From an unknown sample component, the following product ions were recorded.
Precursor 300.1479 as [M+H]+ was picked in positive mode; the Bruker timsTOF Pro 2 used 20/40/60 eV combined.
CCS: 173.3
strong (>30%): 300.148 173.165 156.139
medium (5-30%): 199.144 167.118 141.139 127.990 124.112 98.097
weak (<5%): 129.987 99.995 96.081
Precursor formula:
C14H23ClN3O2+
Peak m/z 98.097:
C6H12N+
Empirical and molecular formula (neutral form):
C14H22ClN3O2
Structural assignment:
COCCN1CCC(CNC(=O)c2cc(Cl)c[nH]2)CC1
